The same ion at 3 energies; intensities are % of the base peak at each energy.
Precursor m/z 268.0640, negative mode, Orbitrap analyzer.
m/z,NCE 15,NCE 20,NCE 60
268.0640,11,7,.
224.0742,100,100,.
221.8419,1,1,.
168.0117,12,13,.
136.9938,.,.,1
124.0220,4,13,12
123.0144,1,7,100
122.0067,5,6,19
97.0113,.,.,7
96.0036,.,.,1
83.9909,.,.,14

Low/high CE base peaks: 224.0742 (C11H14NO2S-) / 123.0144 (C6H5NS-).
adduct	[M-H]-
fragments	224.0742 C11H14NO2S-; 168.0117 C7H6NO2S-; 124.0220 C6H6NS-; 123.0144 C6H5NS-; 122.0067 C6H4NS-
formula	C12H15NO4S
smiles	CC(C)(C)OC(=O)N1CCc2sc(C(=O)O)cc21
